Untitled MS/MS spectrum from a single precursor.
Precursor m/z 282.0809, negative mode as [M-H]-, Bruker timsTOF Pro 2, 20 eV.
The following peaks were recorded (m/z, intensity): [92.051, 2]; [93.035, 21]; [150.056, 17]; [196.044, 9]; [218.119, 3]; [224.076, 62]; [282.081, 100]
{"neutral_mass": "283.0878", "precursor_ion": "C13H16NO4S-", "formula": "C13H17NO4S", "rdbe": "6", "groups": "amide; sulfone; benzene ring", "smiles": "O=C(COc1ccccc1)NC1CCS(=O)(=O)CC1"}
